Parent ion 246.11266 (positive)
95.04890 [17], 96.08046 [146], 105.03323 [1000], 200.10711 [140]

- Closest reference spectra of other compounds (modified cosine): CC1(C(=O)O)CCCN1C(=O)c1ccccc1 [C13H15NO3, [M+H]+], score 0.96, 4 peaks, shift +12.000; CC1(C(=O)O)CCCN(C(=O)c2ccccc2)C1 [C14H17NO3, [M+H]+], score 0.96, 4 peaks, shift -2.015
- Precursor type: [M+H]+
- what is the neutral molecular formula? C14H15NO3
- Write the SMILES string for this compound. O=C(O)C1C2CCC(C2)N1C(=O)c1ccccc1
- Which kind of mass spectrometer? Orbitrap ID-X
- Energy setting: NCE 30%
